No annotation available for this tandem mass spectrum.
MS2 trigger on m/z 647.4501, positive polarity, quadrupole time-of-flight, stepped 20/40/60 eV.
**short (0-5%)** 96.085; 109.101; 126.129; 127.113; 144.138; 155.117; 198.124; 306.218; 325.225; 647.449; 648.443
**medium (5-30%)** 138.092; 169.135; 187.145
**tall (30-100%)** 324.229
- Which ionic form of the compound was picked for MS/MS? [2M+H]+
- Theoretical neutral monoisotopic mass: 323.2209
- Ion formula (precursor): C34H59N6O6+
- What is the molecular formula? C17H29N3O3
- Canonical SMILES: CC1(C)CC(NC(=O)NC23CCCCC2NC(=O)C3)C(C)(C)O1
